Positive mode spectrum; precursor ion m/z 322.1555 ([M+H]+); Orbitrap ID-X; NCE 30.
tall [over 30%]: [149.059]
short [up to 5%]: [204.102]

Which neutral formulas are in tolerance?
C12H24F4NO2P (+0.5 ppm), C19H19N3O2 (+1.5 ppm), C16H20FN3O3 (-2.0 ppm), C11H20F5N3O2 (+2.0 ppm), C8H22ClF2N7O2 (-2.9 ppm); 19 CHNOPSFCl formulas within 5 ppm
From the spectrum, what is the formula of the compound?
C19H19N3O2
Fragmentation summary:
149.059 C9H9O2+
Elucidated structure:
c1ccc2c(c1)ncn2C1CN(Cc2ccc3c(c2)OCCO3)C1
